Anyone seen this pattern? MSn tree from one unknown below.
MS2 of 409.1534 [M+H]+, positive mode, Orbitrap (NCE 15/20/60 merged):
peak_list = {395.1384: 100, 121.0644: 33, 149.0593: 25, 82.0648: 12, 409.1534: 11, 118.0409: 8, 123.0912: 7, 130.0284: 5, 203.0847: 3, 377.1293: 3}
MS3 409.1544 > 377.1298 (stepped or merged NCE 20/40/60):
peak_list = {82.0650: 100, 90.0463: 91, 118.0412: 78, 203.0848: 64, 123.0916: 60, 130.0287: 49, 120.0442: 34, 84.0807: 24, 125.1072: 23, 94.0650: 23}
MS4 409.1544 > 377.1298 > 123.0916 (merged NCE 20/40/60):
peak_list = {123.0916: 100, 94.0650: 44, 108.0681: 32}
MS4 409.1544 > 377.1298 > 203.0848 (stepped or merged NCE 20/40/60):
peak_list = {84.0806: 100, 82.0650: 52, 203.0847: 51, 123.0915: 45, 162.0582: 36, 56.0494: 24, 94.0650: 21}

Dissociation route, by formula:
C18H25N4O5S+ -(CH4O)-> C17H21N4O4S+
Q: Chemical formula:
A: C18H24N4O5S
Q: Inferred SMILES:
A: N1(S(C)(=O)=O)CCC(c2nn(Cc3ccc(C(=O)OC)cc3)c(=O)n2C)CC1
